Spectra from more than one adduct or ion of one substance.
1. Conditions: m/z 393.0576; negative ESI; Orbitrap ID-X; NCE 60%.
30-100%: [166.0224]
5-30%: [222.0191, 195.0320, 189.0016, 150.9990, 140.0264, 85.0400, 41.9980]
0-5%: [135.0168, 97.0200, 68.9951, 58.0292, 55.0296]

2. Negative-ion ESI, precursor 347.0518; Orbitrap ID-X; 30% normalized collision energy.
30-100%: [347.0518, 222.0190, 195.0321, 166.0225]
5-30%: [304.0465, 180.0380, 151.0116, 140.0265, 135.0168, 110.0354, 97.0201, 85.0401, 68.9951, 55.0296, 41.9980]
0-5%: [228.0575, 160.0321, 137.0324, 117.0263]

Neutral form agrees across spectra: 348.0594 from 393.0576 as [M+HCOO]-; 348.0591 from 347.0518 as [M-H]-.
formula	C13H12ClF3N4O2
fragments	from the [M-H]- precursor, 140.0265 C5H3FN3O-; 110.0354 C4H4N3O-; 68.9951 CF3-; 41.9980 CNO-
smiles	Cc1ccc(NC(=O)Cn2nc(C(F)(F)F)n(C)c2=O)cc1Cl
